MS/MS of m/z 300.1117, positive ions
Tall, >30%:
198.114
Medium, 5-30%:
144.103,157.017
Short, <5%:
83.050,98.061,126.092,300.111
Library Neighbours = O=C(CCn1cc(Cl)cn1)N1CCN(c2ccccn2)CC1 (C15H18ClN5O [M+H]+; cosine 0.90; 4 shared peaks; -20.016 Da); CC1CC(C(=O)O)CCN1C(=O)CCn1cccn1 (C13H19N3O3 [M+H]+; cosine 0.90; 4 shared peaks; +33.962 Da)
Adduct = [M+H]+
Neutral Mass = 299.1037
Candidate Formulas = C13H18ClN3O3 (+2.5 ppm), C8H18FN5O4S (-6.5 ppm), C10H22ClN3O3S (-8.7 ppm); 33 CHNOPSFCl formulas within 10 ppm
Formula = C13H18ClN3O3
Fragments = 198.114 C10H16NO3+; 157.017 C6H6ClN2O+; 144.103 C7H14NO2+; 126.092 C7H12NO+; 83.050 C5H7O+
Smiles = O=C(CCn1cc(Cl)cn1)N1CCOCC12CCOC2
Instrument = Bruker timsTOF Pro 2
Collision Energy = 20/40/60 eV combined
Ccs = 166.8
